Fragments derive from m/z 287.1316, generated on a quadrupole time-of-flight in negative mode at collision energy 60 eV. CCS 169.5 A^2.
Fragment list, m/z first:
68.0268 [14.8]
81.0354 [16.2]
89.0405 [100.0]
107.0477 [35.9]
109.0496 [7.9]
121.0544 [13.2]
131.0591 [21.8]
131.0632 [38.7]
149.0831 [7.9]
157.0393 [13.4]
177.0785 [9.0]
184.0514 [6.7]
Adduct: [M-H]-
Formula: C15H17FN4O
Name: 1-(2-fluoro-4-methylbenzoyl)-2-(4H-1,2,4-triazol-3-yl)piperidine
Smiles: Cc1ccc(C(=O)N2CCCCC2c2nnc[nH]2)c(F)c1
